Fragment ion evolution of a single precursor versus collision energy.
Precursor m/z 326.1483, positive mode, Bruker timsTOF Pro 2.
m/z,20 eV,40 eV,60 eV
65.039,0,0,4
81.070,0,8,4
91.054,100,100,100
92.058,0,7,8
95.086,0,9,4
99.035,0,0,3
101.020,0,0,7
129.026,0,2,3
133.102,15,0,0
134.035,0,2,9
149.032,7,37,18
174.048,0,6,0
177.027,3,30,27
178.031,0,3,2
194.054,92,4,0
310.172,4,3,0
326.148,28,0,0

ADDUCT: [M+H]+
FRAGMENTS: 194.054 C6H7F3N3O+; 177.027 C6H4F3N2O+; 149.032 C5H4F3N2+; 133.102 C10H13+; 91.054 C7H7+
FORMULA: C16H18F3N3O
SMILES: CC(CCc1ccccc1)NC(=O)Cn1ccc(C(F)(F)F)n1
